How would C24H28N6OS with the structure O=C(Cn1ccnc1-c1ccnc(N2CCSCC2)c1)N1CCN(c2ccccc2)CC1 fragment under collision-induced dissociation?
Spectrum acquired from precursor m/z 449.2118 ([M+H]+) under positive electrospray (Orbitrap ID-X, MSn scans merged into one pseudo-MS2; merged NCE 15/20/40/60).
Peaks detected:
51.0229 49 C4H3+
56.0493 27 C3H6N+
77.0384 46 C6H5+
79.0541 16 C6H7+
89.0385 27 C7H5+
90.0463 19 C7H6+
91.0541 12 C7H7+
95.0490 25 C6H7O+
104.0494 15 C7H6N+
105.0446 9 C6H5N2+
106.0650 100 C7H8N+
117.0572 44 C8H7N+
120.0806 12 C8H10N+
131.0604 8 C8H7N2+
132.0807 29 C9H10N+
160.0993 28 C10H12N2+
161.1071 34 C10H13N2+
287.0963 9 C14H15N4OS+
449.2111 100 C24H29N6OS+
